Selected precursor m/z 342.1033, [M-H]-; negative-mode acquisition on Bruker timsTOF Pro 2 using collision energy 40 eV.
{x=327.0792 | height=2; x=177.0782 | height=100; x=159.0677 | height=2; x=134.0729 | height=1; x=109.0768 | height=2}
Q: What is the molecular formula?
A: C16H17N5O2S
Q: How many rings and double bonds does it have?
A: 11
Q: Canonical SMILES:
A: COc1ccc(-c2nsc(NC(=O)c3c(C)nn(C)c3C)n2)cc1
